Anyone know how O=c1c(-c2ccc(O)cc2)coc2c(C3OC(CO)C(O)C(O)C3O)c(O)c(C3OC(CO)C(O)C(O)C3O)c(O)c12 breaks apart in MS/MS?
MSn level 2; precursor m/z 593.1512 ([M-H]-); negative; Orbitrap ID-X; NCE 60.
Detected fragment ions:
30-100%: 297.0750 [C17H13O5-] 353.0642 [C19H13O7-] 325.0695 [C18H13O6-]. 5-30%: 296.0674 [C17H12O5-] 383.0751 [C20H15O8-] 365.0642 [C20H13O7-] 295.0591 [C17H11O5-] 281.0438 [C16H9O5-] 337.0692 [C19H13O6-] 135.0447 283.0588 [C16H11O5-] 311.0544 [C17H11O6-].
